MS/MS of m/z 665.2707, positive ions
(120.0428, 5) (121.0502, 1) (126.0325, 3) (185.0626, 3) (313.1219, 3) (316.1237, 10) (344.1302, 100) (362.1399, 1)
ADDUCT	[2M+Na]+
FORMULA	C15H17F2N5O
PRECURSOR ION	C30H34F4N10NaO2+
SMILES	CC1(CC(F)F)CN(C(=O)Cn2nnnc2-c2ccccc2)C1
INSTRUMENT	Bruker timsTOF Pro 2
COLLISION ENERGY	20/40/60 eV combined
CCS	247.7
